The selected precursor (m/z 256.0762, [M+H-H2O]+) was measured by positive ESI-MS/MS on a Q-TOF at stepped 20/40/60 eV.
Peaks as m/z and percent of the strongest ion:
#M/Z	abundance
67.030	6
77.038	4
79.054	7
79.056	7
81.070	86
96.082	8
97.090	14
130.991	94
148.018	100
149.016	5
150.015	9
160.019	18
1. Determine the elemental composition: C10H15N3O4S
2. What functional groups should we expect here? carboxylic acid; sulfonamide; imidazole
3. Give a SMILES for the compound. C(=O)(O)C1(CNS(=O)(=O)c2c[nH]cn2)CCCC1
4. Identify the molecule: 1-[(1H-imidazole-4-sulfonamido)methyl]cyclopentane-1-carboxylic acid
